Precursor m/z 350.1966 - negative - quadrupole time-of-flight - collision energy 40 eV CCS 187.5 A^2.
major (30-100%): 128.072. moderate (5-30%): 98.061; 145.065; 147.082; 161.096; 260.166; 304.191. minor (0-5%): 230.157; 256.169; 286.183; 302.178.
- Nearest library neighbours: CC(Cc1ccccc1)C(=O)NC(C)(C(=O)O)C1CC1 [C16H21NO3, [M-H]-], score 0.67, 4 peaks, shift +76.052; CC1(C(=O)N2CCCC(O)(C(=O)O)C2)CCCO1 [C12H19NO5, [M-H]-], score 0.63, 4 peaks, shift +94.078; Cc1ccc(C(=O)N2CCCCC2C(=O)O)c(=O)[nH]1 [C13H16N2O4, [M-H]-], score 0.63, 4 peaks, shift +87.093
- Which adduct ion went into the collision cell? [M+HCOO]-
- Based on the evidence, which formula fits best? C18H27NO3
- What's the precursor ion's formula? C19H28NO5-
- In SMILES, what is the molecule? CC(O)C(C)(CNC(=O)C1CCOCC1)Cc1ccccc1
